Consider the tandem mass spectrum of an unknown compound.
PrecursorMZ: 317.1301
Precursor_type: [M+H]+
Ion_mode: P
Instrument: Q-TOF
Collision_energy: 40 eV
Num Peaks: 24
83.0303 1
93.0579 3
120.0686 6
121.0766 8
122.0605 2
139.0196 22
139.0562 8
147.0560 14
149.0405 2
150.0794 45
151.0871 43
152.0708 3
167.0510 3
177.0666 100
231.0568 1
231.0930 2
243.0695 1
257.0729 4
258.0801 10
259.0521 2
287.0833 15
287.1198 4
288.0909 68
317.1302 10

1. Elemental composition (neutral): C17H17FN2O3
2. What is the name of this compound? 2-ethoxy-3-fluoro-N-{5H,7H,8H-pyrano[4,3-b]pyridin-3-yl}benzamide
3. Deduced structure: CCOc1c(F)cccc1C(=O)Nc1cnc2c(c1)COCC2
